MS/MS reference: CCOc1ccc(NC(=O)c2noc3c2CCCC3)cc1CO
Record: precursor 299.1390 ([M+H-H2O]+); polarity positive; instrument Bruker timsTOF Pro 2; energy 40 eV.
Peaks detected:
big peaks at m/z 150.055 [C8H8NO2+],241.098 [C14H13N2O2+].
mid-size peaks at m/z 77.039 [C6H5+],171.093,132.045 [C8H6NO+],106.065 [C7H8N+],198.081 [C12H10N2O+],79.054 [C6H7+],269.130 [C16H17N2O2+],199.087 [C12H11N2O+],104.050 [C7H6N+],170.085.
CCS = 178.6
